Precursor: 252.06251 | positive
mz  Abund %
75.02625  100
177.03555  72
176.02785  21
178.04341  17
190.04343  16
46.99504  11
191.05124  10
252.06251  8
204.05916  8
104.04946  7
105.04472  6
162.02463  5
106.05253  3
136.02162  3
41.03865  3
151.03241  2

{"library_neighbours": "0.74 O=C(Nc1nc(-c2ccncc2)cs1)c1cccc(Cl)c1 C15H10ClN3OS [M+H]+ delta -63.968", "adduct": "[M+H]+", "formula": "C11H13N3S2", "precursor_ion": "C11H14N3S2+", "smiles": "CSCCNc1nc(-c2cccnc2)cs1", "instrument": "Orbitrap ID-X", "collision_energy": "NCE 45"}
